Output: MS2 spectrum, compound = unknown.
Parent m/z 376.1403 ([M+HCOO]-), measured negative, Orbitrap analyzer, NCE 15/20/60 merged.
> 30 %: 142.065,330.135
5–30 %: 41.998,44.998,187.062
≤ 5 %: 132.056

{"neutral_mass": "331.1433", "precursor_ion": "C20H18N5O3-", "fragments": "330.135 C19H16N5O-; 187.062 C9H7N4O-; 142.065 C10H8N-; 41.998 CNO-", "neutral_losses": "CH2O2 (formic acid from the adduct) to 330.135", "diagnostic_ions": "41.998 = cyanate", "formula": "C19H17N5O", "rdbe": "14", "groups": "urea; benzene ring; pyridine", "smiles": "O=C(NCCc1nnc2ccccn12)Nc1cccc2ccccc12"}
